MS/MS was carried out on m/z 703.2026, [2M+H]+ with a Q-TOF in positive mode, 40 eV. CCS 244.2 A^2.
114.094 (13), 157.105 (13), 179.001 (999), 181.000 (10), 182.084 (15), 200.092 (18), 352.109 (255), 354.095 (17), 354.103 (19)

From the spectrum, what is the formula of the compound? C16H18ClN3O4. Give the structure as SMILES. O=C(O)CCN(CC1CCCO1)C(=O)c1cnn2cccc(Cl)c12.
